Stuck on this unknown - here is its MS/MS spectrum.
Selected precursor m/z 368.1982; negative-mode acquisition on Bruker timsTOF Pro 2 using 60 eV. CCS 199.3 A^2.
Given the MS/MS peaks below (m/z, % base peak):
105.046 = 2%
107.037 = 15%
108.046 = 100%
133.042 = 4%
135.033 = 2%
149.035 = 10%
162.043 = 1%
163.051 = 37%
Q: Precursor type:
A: [M-H]-
Q: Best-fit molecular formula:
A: C21H27N3O3
Q: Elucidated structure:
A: Cc1cc(=O)[nH]cc1C(=O)NCC1(NC(C)c2ccccc2)CCOCC1
